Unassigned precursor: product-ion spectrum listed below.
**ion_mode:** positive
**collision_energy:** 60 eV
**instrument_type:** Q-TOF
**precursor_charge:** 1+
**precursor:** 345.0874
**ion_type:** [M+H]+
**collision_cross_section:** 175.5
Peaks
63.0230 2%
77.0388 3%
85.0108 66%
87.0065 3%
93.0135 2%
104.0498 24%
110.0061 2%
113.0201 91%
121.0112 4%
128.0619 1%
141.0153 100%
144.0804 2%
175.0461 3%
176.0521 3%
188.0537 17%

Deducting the [M+H]+ adduct from the precursor gives 345.0874 - 1.0073 = 344.0801 Da.
Mass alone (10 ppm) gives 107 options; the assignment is C18H14F2N2OS, error +1.8 ppm, RDBE 12.
Working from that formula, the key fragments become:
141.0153 C7H3F2O+, loss of C11H12N2S
113.0201 C6H3F2+, loss of C12H12N2OS
Cleavage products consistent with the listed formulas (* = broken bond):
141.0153 *C(=O)c1cccc(F)c1F
113.0201 *c1cccc(F)c1F
Annotated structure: 2,3-difluoro-N-[2-(2-phenyl-1,3-thiazol-4-yl)ethyl]benzamide (C18H14F2N2OS), n1c(CCNC(=O)c2cccc(F)c2F)csc1-c1ccccc1
